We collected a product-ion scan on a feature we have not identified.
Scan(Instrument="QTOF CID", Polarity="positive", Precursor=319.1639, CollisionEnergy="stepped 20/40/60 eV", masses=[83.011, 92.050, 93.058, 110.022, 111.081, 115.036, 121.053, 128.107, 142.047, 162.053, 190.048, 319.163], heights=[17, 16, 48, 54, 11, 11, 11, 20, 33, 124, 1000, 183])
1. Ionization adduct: [M+H]+
2. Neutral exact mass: 318.1555
3. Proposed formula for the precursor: C15H22F3N2O2+
4. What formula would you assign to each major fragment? 190.048 C8H7F3NO+; 162.053 C7H7F3N+; 142.047 C7H6F2N+; 93.058 C6H7N+
5. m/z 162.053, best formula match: C7H7F3N+
6. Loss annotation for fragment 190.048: C7H15NO
7. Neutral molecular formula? C15H21F3N2O2
8. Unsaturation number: 5
9. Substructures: secondary amine, pyridine, trifluoromethyl
10. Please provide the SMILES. CC(NCc1ccc(OCC(F)(F)F)nc1)C1CCCCO1
11. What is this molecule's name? [1-(oxan-2-yl)ethyl]({[6-(2,2,2-trifluoroethoxy)pyridin-3-yl]methyl})amine
